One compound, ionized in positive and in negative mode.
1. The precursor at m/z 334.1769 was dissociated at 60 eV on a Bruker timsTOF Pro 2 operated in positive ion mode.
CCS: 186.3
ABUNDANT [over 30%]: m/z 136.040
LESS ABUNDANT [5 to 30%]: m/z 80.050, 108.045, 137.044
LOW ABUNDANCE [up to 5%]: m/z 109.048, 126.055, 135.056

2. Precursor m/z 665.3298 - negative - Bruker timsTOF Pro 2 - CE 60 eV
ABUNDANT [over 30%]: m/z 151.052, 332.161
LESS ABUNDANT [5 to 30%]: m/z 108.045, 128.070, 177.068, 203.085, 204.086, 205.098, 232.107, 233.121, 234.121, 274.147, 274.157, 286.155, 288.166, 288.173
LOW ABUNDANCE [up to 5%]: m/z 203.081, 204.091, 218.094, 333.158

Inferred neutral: 333.1696 from 334.1769 as [M+H]+, 333.1685 from 665.3298 as [2M-H]-
1. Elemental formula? C17H23N3O4
2. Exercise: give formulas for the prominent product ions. from the [M+H]+ precursor, 136.040 C7H6NO2+; 108.045 C6H6NO+; 80.050 C5H6N+
3. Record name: 2-[(cyclopropylmethyl)[3-(6-methyl-2-oxo-1,2-dihydropyridine-3-amido)cyclobutyl]amino]acetic acid
4. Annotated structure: Cc1ccc(C(=O)NC2CC(N(CC(=O)O)CC3CC3)C2)c(=O)[nH]1
